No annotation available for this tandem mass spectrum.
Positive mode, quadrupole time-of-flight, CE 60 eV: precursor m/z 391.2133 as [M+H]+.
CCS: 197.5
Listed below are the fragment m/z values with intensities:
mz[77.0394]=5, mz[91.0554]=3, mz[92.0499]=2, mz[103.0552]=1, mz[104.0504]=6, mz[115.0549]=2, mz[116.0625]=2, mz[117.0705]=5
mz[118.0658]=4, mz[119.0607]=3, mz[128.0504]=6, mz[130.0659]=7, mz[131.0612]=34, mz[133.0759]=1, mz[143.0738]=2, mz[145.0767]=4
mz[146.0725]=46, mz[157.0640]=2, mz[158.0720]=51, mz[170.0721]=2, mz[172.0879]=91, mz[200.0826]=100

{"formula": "C23H26N4O2", "smiles": "O=C(CCc1nncn1-c1ccccc1)N1CCC(c2ccccc2)C(CO)C1", "name": "1-[(3R,4R)-3-(hydroxymethyl)-4-phenylpiperidin-1-yl]-3-(4-phenyl-4H-1,2,4-triazol-3-yl)propan-1-one"}
